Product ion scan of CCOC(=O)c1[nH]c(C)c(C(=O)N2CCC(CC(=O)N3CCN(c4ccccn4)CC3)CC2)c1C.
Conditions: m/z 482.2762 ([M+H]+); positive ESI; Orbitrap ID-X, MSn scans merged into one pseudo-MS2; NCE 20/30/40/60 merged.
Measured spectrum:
51.023 <69> C4H3+
53.002 <78> C3HO+
65.038 <49> C5H5+
79.018 <100> C5H3O+
82.065 <47> C5H8N+
121.076 <90> C7H9N2+
148.039 <82> C8H6NO2+
166.050 <72> C8H8NO3+
